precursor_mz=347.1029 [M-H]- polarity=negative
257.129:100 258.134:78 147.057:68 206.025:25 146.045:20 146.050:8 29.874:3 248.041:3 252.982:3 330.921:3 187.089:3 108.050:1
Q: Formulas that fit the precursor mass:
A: C15H16F4N2O3 (+1.4 ppm), C21H12N6 (-6.2 ppm), C18H13FN6O (-9.5 ppm); 97 CHNOPSFCl formulas within 10 ppm
Q: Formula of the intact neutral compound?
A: C15H16F4N2O3
Q: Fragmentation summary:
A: 248.041 C12H6F2N2O2-
Q: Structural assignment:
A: O=C(NCCC(=O)N1CCOCC1)c1ccc(F)c(C(F)(F)F)c1
Q: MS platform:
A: Bruker timsTOF Pro 2
Q: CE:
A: 40 eV
Q: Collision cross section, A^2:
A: 196.6
